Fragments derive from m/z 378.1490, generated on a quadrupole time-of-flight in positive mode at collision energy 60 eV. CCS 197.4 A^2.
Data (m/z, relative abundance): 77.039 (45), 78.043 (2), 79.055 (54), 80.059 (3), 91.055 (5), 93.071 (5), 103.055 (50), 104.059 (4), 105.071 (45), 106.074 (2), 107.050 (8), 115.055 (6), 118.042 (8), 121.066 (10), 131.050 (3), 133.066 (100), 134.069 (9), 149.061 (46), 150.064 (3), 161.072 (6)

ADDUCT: [M+H]+
FORMULA: C18H23N3O4S
SMILES: CC1Cc2cc(S(=O)(=O)Nc3nnc(CC4CCCCC4)o3)ccc2O1
